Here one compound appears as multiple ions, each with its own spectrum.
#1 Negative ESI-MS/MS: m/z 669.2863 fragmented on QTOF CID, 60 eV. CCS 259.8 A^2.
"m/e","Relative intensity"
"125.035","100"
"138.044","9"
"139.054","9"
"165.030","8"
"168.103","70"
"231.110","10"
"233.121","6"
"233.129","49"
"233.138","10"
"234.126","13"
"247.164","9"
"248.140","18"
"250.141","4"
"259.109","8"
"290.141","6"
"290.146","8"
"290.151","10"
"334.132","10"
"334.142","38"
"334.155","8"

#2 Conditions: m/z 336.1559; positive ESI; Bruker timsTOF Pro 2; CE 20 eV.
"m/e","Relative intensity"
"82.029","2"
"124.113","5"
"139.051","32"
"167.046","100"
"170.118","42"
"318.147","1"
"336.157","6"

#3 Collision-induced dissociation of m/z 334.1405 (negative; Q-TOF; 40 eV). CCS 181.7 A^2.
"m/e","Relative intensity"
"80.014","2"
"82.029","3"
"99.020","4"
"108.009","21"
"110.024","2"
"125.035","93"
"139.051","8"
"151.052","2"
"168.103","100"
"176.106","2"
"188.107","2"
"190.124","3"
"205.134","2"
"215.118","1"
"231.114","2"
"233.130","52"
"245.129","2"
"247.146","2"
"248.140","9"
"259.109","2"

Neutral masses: 335.1468 from 669.2863 as [2M-H]-, 335.1486 from 336.1559 as [M+H]+, 335.1478 from 334.1405 as [M-H]-.
Provide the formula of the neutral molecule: C16H21N3O5
Give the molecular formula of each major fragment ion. from the [M-H]- precursor, 248.140 C13H18N3O2-; 168.103 C9H14NO2-; 139.051 C6H7N2O2-; 125.035 C5H5N2O2-; 108.009 C5H2NO2-
Structure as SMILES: Cn1c(=O)ccn(CC(=O)N2C(C(=O)O)CC3CCCCC32)c1=O
